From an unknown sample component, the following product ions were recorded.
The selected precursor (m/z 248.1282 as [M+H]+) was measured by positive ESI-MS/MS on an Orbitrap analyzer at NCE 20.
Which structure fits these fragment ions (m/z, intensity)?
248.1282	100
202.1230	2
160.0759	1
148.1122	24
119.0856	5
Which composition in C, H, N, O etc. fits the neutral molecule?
C14H17NO3
Report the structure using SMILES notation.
Cc1cc(C)c(N2CC(C(=O)O)CC2=O)c(C)c1
